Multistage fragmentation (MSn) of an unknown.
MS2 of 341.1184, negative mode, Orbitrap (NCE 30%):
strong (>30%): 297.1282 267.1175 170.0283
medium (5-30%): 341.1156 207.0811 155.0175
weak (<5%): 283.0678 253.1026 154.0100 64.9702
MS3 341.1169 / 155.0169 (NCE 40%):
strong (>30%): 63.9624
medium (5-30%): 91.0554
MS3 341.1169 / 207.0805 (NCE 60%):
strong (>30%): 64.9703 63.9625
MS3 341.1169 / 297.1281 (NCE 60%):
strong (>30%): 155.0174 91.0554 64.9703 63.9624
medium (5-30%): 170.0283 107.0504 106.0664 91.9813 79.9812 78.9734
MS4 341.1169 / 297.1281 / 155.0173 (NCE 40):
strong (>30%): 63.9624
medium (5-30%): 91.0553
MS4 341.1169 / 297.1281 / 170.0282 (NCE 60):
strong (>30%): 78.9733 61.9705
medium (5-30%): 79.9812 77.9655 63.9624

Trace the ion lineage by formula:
C15H21N2O5S-, minus C8H14N2O3 gives C7H7O2S-
C15H21N2O5S-, minus C8H6O2 gives C7H15N2O3S-
C15H21N2O5S-, minus CO2 gives C14H21N2O3S-, minus C7H14N2O gives C7H7O2S-
C15H21N2O5S-, minus CO2 gives C14H21N2O3S-, minus C7H13NO gives C7H8NO2S-
Question: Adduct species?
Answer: [M-H]-
Question: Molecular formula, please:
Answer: C15H22N2O5S
Question: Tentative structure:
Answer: Cc1cc(C(=O)O)ccc1S(=O)(=O)NCCN1CCCOCC1
